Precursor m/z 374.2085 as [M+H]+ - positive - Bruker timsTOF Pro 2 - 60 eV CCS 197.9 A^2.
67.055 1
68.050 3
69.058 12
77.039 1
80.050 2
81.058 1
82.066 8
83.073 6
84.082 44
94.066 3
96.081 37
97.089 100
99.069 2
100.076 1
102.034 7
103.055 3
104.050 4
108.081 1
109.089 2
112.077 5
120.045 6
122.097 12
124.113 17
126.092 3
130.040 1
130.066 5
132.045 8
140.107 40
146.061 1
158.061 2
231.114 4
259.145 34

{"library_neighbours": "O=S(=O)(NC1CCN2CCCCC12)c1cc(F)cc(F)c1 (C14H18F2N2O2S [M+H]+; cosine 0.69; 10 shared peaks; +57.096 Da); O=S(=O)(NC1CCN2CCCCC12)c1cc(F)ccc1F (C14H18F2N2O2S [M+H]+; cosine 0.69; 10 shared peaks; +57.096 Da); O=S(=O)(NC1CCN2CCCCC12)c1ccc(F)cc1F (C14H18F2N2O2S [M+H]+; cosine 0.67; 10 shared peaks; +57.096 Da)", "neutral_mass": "373.2002", "formula": "C20H27N3O4", "fragments": "140.107 C8H14NO+; 97.089 C6H11N+; 84.082 C5H10N+", "diagnostic_ions": "84.082 = tetrahydropyridinium (piperidine type)", "groups": "amide; alcohol; tertiary amine; nitrile; benzene ring; piperidine; morpholine", "smiles": "N#Cc1ccc(OCC(O)CN2CCCCC2C(=O)N2CCOCC2)cc1", "name": "4-{2-hydroxy-3-[2-(morpholine-4-carbonyl)piperidin-1-yl]propoxy}benzonitrile"}
